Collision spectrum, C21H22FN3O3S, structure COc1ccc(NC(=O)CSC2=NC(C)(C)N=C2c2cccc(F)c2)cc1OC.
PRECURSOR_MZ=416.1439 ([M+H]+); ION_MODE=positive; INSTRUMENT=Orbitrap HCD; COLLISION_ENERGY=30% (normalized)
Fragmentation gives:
# over 30%
263.065
# 5 to 30%
189.082 190.090 194.043 203.098 235.070 237.086 268.100
# up to 5%
98.096 154.086 162.071 220.059 221.055
